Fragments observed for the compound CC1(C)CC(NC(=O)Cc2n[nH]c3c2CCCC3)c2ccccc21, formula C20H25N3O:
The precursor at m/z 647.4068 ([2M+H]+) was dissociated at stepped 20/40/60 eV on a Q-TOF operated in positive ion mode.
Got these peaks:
(324.2080 100) C20H26N3O+,(180.1142 60) C9H14N3O+,(145.1022 41) C11H13+,(135.0927 10) C8H11N2+,(163.0874 6) C9H11N2O+
